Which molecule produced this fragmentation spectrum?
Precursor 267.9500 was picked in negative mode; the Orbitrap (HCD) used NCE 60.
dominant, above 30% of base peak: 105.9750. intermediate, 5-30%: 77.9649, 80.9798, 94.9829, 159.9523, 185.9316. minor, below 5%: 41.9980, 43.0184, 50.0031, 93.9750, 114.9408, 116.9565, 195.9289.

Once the [M-H]- adduct is accounted for, M = 267.9500 + 1.0073 = 268.9573 Da.
Accurate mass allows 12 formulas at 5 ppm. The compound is C7H8ClNO4S2 (-3.9 ppm, 4 rings plus double bonds).
Observed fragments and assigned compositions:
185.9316 C5NO3S2-, loss of C2H7ClO
159.9523 C4H2NO2S2-, loss of C3H5ClO2
80.9798 C4HS-, loss of C3H6ClNO4S
77.9649 NO2S-, loss of C7H7ClO2S
41.9980 CNO-, loss of C6H7ClO3S2; cyanate
Candidate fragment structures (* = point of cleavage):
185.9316 *C(=O)NS(=O)(=O)c1ccc(*)s1
159.9523 *NS(=O)(=O)c1ccc(*)s1
80.9798 *c1ccc(*)s1
77.9649 *NS(*)(=O)=O
This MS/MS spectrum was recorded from CCOC(=O)NS(=O)(=O)c1ccc(Cl)s1, which has the formula C7H8ClNO4S2.
